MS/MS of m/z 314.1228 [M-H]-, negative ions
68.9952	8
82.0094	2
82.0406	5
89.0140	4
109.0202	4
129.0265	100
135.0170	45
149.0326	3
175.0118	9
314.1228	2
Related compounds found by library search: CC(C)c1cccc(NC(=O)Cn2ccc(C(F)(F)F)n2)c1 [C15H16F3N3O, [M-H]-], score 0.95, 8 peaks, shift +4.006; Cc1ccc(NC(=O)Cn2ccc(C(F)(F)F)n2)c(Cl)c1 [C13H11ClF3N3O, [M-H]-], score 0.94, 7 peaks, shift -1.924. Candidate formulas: C12H27Cl2N3S (-0.6 ppm), C16H15F2N5 (+1.7 ppm), C13H16F3N5O (-2.0 ppm), C9H23FN5O2PS (+2.1 ppm), C10H25N3O4S2 (+4.5 ppm); 17 CHNOPSFCl formulas within 5 ppm. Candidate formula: C13H16F3N5O. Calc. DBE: 7. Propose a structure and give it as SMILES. CCCCn1nccc1NC(=O)Cn1ccc(C(F)(F)F)n1. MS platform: Orbitrap ID-X. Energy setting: NCE 45.
